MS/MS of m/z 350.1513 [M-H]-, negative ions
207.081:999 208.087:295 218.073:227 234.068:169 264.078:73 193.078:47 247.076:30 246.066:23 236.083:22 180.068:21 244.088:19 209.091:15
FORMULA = C20H21N3O3
RDBE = 12
SMILES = COC(C(=O)Nc1ccc2[nH]c(-c3ccccc3)nc2c1)C1CCOC1
INSTRUMENT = Bruker timsTOF Pro 2
COLLISION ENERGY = 60 eV
CCS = 191.4
